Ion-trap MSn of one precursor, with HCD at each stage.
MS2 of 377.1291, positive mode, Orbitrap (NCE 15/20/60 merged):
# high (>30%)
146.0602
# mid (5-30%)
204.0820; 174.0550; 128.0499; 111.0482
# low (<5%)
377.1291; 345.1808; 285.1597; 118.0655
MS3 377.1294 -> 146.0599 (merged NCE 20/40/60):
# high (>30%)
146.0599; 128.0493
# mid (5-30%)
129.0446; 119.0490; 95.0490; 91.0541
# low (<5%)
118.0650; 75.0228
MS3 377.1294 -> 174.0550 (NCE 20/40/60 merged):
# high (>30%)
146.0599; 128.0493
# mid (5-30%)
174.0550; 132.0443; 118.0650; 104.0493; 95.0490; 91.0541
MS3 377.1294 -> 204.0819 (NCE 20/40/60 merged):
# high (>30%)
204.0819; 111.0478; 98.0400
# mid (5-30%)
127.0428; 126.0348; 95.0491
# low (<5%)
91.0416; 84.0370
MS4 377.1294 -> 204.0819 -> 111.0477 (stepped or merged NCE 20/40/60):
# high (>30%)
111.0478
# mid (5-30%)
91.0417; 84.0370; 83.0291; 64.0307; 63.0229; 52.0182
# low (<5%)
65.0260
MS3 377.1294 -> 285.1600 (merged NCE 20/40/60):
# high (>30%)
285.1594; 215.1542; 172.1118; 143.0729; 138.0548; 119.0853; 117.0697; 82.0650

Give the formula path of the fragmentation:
C22H18FN2O3+ -(C13H10FNO2)-> C9H8NO+
C22H18FN2O3+ -(C12H10FNO)-> C10H8NO2+
C22H18FN2O3+ -(C10H7NO2)-> C12H11FNO+ -(C6H5O)-> C6H6FN+
ADDUCT: [M+H]+
FORMULA: C22H17FN2O3
SMILES: O=C1CC(C(=O)Nc2c(F)cccc2Oc2ccccc2)c2ccccc2N1
